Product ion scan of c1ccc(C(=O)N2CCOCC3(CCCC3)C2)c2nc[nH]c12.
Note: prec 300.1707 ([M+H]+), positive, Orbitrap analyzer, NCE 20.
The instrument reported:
138.1278 4
145.0402 5
163.0502 76
188.0820 23
206.0926 7
300.1708 100
